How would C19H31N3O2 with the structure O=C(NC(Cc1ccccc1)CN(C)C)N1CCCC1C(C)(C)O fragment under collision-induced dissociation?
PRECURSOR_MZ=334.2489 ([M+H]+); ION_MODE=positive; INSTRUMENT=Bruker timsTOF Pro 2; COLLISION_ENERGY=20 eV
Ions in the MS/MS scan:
ions <- data.frame(mz = c(112.1126, 130.1233, 205.1340, 289.1911, 334.2493),
  intensity = c(6, 46, 67, 33, 100))
Collision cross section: 182.9
